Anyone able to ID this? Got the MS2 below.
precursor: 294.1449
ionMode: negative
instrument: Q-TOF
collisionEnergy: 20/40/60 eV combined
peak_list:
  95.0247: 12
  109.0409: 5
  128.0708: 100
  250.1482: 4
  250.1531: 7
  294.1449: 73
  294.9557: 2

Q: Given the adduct [M-H]-, what is the neutral mass? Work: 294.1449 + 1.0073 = 295.1522 Da.
Mass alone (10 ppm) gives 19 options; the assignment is C14H21N3O4, error -3.5 ppm, RDBE 6.
Peak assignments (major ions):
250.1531 C13H20N3O2-, loss of carbon dioxide (CO2)
128.0708 C6H10NO2-, loss of C8H10N2O2
109.0409 C5H5N2O-, loss of C9H15NO3
95.0247 C4H3N2O-, loss of C10H17NO3
Annotated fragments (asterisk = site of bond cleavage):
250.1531 *C1CCCN(C(=O)CCc2nc(C(C)C)no2)C1
128.0708 *N1CCCC(C(=O)O)C1
109.0409 *c1nc(C(C)C)no1
Pretty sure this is 1-{3-[3-(propan-2-yl)-1,2,4-oxadiazol-5-yl]propanoyl}piperidine-3-carboxylic acid, C14H21N3O4, SMILES C1(C(=O)O)CCCN(C(=O)CCc2nc(C(C)C)no2)C1.
